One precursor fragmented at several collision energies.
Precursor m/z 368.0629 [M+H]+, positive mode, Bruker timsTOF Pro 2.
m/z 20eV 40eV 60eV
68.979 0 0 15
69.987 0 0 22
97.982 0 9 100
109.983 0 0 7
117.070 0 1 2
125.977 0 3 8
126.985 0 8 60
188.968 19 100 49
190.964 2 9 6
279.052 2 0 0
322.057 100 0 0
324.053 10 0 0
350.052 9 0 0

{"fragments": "322.057 C15H16NO3S2+; 188.968 C6H5O3S2+", "formula": "C16H17NO5S2", "smiles": "CC(CNC(=O)c1ccc(S(C)(=O)=O)s1)(C(=O)O)c1ccccc1"}
